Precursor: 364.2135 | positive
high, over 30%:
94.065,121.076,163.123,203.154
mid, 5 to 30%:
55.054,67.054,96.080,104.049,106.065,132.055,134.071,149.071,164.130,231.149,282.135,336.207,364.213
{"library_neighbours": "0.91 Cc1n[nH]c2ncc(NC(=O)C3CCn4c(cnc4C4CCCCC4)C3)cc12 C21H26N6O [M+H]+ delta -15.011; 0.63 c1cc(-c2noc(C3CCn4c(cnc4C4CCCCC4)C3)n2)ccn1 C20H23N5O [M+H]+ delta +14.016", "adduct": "[M+H]+", "formula": "C21H25N5O", "fragments": "203.154 C13H19N2+, 163.123 C10H15N2+, 121.076 C7H9N2+", "smiles": "O=C(Nc1ccc2[nH]ncc2c1)C1CCn2c(cnc2C2CCCCC2)C1", "instrument": "Orbitrap ID-X", "collision_energy": "NCE 60"}
